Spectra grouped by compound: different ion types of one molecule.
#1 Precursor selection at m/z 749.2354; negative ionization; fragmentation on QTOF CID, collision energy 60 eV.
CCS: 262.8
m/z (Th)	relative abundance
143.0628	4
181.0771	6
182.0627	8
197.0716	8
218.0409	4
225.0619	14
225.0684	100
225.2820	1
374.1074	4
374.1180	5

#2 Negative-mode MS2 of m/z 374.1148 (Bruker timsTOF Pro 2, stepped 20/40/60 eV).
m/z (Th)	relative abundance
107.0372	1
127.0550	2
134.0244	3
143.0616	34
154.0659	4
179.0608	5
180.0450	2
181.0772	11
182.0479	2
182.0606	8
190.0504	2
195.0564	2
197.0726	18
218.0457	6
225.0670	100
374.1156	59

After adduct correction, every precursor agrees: 375.1213 from 749.2354 as [2M-H]-, 375.1221 from 374.1148 as [M-H]-.
Formula: C21H17N3O4
Fragments: from the [M-H]- precursor, 225.0670 C13H9N2O2-; 197.0726 C12H9N2O-; 182.0606 C12H8NO-; 181.0772 C12H9N2-; 143.0616 C9H7N2-
Smiles: O=C(Nc1cccc2cnccc12)C1CC(=O)N(c2ccc3c(c2)OCO3)C1
Name: 1-(1,3-dioxaindan-5-yl)-N-(isoquinolin-5-yl)-5-oxopyrrolidine-3-carboxamide
